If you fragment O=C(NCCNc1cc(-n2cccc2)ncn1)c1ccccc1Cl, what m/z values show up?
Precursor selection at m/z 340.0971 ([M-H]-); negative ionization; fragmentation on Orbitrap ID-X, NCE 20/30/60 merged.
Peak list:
Dominant (over 30%): [41.9981 [CNO-]	159.0671 [C8H7N4-]	228.0881 [C11H10N5O-]	340.0960 [C17H15ClN5O-]]
Intermediate (5 to 30%): [65.0143 [C3HN2-]]
Minor (up to 5%): [68.0252	92.0254 [C4H2N3-]]
